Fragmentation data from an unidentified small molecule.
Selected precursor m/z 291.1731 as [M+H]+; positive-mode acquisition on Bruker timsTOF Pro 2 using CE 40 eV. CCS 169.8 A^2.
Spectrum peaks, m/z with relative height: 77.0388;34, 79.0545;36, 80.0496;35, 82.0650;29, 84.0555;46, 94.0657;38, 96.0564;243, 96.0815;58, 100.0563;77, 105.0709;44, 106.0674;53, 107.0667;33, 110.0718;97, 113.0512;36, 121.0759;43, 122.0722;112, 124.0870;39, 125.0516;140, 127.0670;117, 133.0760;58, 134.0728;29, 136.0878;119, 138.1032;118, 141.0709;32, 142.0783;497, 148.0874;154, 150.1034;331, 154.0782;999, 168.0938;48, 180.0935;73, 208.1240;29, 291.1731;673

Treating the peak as [M+H]+ leaves a neutral of 291.1731 - 1.0073 = 290.1658 Da.
A 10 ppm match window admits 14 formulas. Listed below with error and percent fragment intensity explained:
C14H19FN6 +1.0 ppm, 97%
C11H20F2N6O -2.9 ppm, 90%
C21H22O -4.3 ppm, 63%
C16H22N2O3 +9.6 ppm, 67%
Record: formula C14H19FN6; mass accuracy +1.0 ppm; RDBE 8; chosen by fragment support.
Product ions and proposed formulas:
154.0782 C7H9FN3+, loss of C7H11N3
150.1034 C8H12N3+, loss of C6H8FN3
148.0874 C8H10N3+, loss of C6H10FN3
142.0783 C6H9FN3+, loss of C8H11N3
138.1032 C7H12N3+, loss of C7H8FN3
136.0878 C7H10N3+, loss of C7H10FN3
127.0670 C6H8FN2+, loss of C8H12N4
125.0516 C6H6FN2+, loss of C8H14N4
96.0564 C4H6N3+, loss of C10H14FN3
Which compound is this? 3-[1-(5-fluoro-2,6-dimethylpyrimidin-4-yl)piperidin-4-yl]-1H-pyrazol-5-amine, C14H19FN6, SMILES Cc1nc(C)c(F)c(N2CCC(c3cc(N)[nH]n3)CC2)n1.
